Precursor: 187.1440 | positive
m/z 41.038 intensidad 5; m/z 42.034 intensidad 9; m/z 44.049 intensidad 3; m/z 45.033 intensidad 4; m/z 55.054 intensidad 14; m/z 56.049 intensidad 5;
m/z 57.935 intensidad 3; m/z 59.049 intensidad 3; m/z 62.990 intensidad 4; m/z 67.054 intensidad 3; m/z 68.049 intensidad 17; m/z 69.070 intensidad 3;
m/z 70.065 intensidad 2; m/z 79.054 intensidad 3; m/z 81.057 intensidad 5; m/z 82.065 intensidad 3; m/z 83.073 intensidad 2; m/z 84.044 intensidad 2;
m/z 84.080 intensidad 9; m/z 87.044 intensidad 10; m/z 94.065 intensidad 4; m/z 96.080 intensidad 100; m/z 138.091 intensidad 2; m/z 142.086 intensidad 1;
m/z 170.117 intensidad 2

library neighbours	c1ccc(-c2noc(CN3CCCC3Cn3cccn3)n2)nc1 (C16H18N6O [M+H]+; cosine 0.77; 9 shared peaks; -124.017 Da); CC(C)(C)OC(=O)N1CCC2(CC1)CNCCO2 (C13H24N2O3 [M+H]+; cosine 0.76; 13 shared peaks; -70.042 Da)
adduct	[M+H]+
neutral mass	186.1368
formula	C9H18N2O2
fragments	96.080 C6H10N+; 87.044 C4H7O2+; 84.080 C5H10N+; 81.057 C5H7N+; 68.049 C4H6N+; 56.049 C3H6N+; 55.054 C4H7+; 42.034 C2H4N+
diagnostic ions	84.080 = tetrahydropyridinium (piperidine type)
smiles	COC(=O)CCN1CCCC(N)C1
instrument	Orbitrap ID-X
collision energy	NCE 60%
